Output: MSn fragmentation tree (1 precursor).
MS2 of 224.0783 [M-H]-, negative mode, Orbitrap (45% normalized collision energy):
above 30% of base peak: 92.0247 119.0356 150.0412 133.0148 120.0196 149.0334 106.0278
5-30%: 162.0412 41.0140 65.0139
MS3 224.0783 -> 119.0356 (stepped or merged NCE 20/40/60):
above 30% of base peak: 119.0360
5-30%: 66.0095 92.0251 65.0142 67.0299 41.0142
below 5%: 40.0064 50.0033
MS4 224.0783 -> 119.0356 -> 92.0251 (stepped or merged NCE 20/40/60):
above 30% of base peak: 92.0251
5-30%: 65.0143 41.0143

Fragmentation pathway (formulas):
C8H10N5O3- -(C3H7NO3)-> C5H3N4- -(CHN)-> C4H2N3-
1. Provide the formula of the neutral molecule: C8H11N5O3
2. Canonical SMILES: Nc1nc(=O)c2ncn(COCCO)c2[nH]1
3. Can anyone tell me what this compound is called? acyclovir
